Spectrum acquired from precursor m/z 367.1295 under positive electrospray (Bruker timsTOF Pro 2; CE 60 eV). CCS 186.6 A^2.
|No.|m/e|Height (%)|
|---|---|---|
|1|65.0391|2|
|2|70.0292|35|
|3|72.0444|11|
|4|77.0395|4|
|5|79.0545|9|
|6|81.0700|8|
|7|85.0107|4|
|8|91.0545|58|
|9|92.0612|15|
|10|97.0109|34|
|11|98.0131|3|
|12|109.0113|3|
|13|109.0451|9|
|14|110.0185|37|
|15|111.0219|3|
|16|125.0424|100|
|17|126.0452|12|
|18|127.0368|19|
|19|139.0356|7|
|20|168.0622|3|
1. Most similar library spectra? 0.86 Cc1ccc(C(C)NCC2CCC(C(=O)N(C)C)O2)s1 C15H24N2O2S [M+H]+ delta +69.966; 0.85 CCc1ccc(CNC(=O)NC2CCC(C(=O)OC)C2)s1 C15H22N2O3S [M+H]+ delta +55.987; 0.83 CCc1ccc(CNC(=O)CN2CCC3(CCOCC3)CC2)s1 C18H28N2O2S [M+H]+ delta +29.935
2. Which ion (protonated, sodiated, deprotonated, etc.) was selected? [M+H]+
3. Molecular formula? C18H20F2N2O2S
4. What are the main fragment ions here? 125.0424 C7H9S+, 110.0185 C6H6S+, 97.0109 C5H5S+, 91.0545 C7H7+, 70.0292 C3H4NO+
5. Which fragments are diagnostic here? 109.0451 = fluorobenzyl; 91.0545 = benzyl/tropylium
6. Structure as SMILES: CCc1ccc(CNC(=O)N2CCOC(c3ccc(F)cc3F)C2)s1
